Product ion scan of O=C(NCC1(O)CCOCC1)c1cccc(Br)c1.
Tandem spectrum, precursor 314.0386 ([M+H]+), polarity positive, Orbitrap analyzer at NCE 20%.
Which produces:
{296.028, 999} = C13H15BrNO2+
{278.018, 63} = C13H13BrNO+
{266.017, 396} = C12H13BrNO+
{199.970, 74} = C7H7BrNO+
{182.944, 321} = C7H4BrO+
{97.065, 909} = C6H9O+
{96.081, 32} = C6H10N+
{79.054, 20} = C6H7+
